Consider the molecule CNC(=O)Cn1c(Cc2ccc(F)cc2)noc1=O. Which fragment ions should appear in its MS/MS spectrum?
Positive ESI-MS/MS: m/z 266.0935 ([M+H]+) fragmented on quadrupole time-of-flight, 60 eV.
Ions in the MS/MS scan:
Big peaks, over 30%:
83.0297, 108.0374, 109.0452, 135.0487
Mid-size peaks, 5 to 30%:
95.0297, 107.0299, 122.0408, 124.0565
Small peaks, up to 5%:
77.0388, 89.0393, 96.0375, 97.0456, 134.0405, 149.0514
